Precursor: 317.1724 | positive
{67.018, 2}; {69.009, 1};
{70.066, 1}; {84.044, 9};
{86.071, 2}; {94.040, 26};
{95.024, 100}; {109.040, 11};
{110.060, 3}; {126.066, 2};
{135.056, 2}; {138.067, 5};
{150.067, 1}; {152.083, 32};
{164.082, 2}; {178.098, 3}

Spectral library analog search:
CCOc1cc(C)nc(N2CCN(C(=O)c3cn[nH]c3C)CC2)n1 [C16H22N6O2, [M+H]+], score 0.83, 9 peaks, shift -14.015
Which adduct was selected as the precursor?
[M+H]+
Formula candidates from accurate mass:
C17H23F3O2 (+0.3 ppm), C15H20N6O2 (+1.1 ppm), C12H24ClF3N4 (+3.1 ppm), C14H25ClN4O2 (-4.7 ppm); 31 CHNOPSFCl formulas within 10 ppm
What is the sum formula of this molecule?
C15H20N6O2
Which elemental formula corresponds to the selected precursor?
C15H21N6O2+
Fragmentation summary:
152.083 C7H10N3O+; 109.040 C5H5N2O+; 95.024 C4H3N2O+; 94.040 C4H4N3+; 84.044 C4H6NO+
Output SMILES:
CCOc1cc(C)nc(N2CCN(C(=O)c3cc[nH]n3)CC2)n1
Which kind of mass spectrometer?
Bruker timsTOF Pro 2
Collision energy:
60 eV
Collision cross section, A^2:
174.2
